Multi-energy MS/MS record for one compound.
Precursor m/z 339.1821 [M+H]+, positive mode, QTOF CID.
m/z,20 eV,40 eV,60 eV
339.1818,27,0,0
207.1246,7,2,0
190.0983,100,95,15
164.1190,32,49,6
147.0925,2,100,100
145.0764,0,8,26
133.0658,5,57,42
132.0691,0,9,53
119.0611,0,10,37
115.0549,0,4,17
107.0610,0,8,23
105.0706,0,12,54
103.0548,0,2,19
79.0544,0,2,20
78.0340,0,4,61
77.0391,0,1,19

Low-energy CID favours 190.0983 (C10H12N3O+), whereas high-energy CID favours 147.0925 (C9H11N2+).
FORMULA: C19H22N4O2
SMILES: c1cccnc1N1CCC(NC(=O)NC2c3ccccc3CC2O)C1
NAME: 3-[(1R,2S)-2-hydroxy-2,3-dihydro-1H-inden-1-yl]-1-[1-(pyridin-2-yl)pyrrolidin-3-yl]urea
